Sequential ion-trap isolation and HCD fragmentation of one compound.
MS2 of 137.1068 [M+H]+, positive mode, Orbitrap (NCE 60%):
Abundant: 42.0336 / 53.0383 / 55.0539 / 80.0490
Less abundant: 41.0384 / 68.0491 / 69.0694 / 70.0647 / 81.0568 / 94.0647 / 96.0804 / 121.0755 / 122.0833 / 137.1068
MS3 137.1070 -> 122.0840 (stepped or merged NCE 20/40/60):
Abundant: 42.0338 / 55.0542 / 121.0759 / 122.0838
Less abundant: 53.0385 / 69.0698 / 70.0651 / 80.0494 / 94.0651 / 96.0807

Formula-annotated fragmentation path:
C8H13N2+ -(CH3)-> C7H10N2+
Question: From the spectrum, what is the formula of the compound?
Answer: C8H12N2
Question: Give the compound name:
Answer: 2,3,5,6-Tetramethylpyrazine
Question: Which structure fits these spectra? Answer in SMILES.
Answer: Cc1nc(C)c(C)nc1C
